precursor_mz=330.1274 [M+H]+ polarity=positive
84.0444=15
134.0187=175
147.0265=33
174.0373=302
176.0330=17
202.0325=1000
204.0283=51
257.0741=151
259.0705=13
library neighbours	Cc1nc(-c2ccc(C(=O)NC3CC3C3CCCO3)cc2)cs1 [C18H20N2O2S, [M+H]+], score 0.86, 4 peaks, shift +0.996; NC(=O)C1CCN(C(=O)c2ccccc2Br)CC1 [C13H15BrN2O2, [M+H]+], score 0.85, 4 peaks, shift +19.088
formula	C17H19N3O2S
groups	amide, benzene ring, thiazole
smiles	CN(C)C(=O)C1(NC(=O)Cc2nc(-c3ccccc3)cs2)CC1
instrument	Bruker timsTOF Pro 2
collision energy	40 eV
ccs	174.4
